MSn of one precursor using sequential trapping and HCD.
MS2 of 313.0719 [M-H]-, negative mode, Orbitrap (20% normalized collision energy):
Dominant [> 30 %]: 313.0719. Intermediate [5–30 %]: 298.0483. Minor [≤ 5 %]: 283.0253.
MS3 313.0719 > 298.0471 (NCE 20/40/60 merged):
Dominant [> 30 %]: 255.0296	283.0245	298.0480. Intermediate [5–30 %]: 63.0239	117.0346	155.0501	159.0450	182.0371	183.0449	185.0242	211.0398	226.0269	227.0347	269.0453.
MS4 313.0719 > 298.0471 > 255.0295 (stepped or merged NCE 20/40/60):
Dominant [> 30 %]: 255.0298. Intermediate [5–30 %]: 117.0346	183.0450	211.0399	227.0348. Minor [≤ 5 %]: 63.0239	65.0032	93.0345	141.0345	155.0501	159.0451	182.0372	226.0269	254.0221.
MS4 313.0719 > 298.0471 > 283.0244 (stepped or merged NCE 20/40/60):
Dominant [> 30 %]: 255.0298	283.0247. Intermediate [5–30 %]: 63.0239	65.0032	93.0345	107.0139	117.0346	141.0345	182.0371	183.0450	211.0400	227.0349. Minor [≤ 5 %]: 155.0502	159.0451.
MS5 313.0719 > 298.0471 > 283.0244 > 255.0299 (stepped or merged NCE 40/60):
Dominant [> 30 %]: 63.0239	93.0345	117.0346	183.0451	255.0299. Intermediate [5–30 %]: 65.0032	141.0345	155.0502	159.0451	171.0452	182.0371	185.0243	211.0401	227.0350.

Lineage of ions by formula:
C17H13O6- -(CH3)-> C16H10O6- -(C2H3O)-> C14H7O5-
C17H13O6- -(CH3)-> C16H10O6- -(CH3)-> C15H7O6- -(CO)-> C14H7O5-
{"formula": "C17H14O6", "class": "Flavonoids", "smiles": "COc1ccc(-c2oc3cc(O)cc(O)c3c(=O)c2OC)cc1", "name": "Ermanin", "reported_from": "Tanacetum microphyllum, Agnorhiza bolanderi, Zingiber zerumbet, Zingiber ottensii and others"}
